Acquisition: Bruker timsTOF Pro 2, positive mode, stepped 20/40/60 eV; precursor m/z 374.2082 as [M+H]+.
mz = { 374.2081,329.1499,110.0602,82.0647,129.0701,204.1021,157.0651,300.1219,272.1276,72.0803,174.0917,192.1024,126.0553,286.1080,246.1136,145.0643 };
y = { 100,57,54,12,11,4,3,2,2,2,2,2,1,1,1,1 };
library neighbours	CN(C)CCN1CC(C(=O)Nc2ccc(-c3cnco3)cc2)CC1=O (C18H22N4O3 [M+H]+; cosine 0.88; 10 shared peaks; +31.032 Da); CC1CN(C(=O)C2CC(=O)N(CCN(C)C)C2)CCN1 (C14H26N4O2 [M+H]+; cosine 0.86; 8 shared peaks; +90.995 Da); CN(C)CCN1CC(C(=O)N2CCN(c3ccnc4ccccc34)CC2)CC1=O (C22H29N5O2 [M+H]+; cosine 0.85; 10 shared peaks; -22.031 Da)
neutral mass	373.2002
candidate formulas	C20H27N3O4 (+2.1 ppm), C10H25F2N9O4 (+3.1 ppm), C15H33FNO6P (-5.4 ppm), C15H25F2N7O2 (-7.7 ppm); 54 CHNOPSFCl formulas within 10 ppm
formula	C20H27N3O4
name	rac-(3R,4S)-1-{1-[2-(dimethylamino)ethyl]-5-oxopyrrolidine-3-carbonyl}-4-phenylpyrrolidine-3-carboxylic acid
smiles	CN(C)CCN1CC(C(=O)N2CC(C(=O)O)C(c3ccccc3)C2)CC1=O
